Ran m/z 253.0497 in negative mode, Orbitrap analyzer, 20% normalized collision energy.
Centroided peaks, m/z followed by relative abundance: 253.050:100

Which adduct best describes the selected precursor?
[M-H]-
Which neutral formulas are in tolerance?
C10H11ClN4O2 (-0.3 ppm), C16H11FS (+1.7 ppm), C15H10O4 (-3.7 ppm), C6H12FN4O4P (-4.1 ppm), C7H12ClFN4O3 (-4.8 ppm); 17 CHNOPSFCl formulas within 5 ppm
Which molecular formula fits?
C15H10O4
What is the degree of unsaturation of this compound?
11
